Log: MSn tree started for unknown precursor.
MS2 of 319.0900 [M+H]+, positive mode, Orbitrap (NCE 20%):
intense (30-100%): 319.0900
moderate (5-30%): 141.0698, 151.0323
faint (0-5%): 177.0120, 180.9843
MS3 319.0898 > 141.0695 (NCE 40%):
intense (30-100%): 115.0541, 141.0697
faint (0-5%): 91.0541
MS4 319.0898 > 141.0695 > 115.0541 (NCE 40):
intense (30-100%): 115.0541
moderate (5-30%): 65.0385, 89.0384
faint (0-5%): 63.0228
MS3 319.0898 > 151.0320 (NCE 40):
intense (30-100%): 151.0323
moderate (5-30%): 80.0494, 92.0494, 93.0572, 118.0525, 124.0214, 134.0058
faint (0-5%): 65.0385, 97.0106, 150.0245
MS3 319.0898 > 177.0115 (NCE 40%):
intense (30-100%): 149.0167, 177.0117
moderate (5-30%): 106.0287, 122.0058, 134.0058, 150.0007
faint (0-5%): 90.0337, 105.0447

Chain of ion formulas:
C19H15N2OS+ -(C8H6N2OS)-> C11H9+ -(C2H2)-> C9H7+
C19H15N2OS+ -(C12H8O)-> C7H7N2S+
C19H15N2OS+ -(C11H10)-> C8H5N2OS+
FORMULA	C19H14N2OS
SMILES	O=C(Cc1cccc2ccccc12)Nc1ccc2scnc2c1
